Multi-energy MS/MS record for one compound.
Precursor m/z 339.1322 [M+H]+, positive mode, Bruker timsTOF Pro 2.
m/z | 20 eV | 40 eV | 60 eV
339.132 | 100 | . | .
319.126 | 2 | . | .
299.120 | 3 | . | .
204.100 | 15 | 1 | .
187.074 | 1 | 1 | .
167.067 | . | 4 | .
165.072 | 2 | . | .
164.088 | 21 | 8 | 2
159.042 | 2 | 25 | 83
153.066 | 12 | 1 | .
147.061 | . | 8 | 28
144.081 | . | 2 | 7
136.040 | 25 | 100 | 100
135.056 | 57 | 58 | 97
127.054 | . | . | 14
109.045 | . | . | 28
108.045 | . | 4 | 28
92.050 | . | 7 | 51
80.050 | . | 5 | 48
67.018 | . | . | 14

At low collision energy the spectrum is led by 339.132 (C17H18F3N2O2+); at high energy, 136.040 (C7H6NO2+) takes over.
{"fragments": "204.100 C10H13F3N+; 159.042 C8H6F3+; 153.066 C7H9N2O2+; 147.061 C10H8F+; 136.040 C7H6NO2+; 135.056 C7H7N2O+; 109.045 C7H6F+; 108.045 C6H6NO+", "formula": "C17H17F3N2O2", "smiles": "Cc1cc(=O)c(C(=O)NC(C)Cc2ccccc2C(F)(F)F)c[nH]1", "name": "6-methyl-4-oxo-N-{1-[2-(trifluoromethyl)phenyl]propan-2-yl}-1,4-dihydropyridine-3-carboxamide"}
